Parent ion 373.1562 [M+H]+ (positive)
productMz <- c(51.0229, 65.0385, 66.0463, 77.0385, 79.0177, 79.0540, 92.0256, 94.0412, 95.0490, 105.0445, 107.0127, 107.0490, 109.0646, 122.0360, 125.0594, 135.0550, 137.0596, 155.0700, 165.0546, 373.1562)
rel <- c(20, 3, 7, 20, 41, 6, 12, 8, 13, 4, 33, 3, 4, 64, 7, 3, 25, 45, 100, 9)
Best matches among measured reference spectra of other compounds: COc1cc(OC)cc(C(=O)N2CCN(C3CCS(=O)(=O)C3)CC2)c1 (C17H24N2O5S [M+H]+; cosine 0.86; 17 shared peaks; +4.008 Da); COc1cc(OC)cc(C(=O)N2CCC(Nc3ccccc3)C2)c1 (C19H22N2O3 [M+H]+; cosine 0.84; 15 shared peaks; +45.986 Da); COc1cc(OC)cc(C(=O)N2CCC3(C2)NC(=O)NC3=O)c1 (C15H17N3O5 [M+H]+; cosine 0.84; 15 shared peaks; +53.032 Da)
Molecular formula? C20H21FN2O4
The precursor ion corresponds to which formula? C20H22FN2O4+
Which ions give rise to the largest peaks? 165.0546 C9H9O3+, 137.0596 C8H9O2+, 122.0360 C7H6O2+, 107.0127 C6H3O2+, 95.0490 C6H7O+, 79.0177 C5H3O+, 77.0385 C6H5+, 51.0229 C4H3+
Peaks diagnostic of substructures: 77.0385 = phenyl
rdbe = 11
Which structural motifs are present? amide, lactam, methoxy, benzene ring, aryl fluoride
Enter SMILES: COc1cc(OC)cc(C(=O)NCC2CC(=O)N(c3ccc(F)cc3)C2)c1
Which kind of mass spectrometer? Orbitrap ID-X, MSn scans merged into one pseudo-MS2
CE: stepped or merged NCE 20/30/40/60
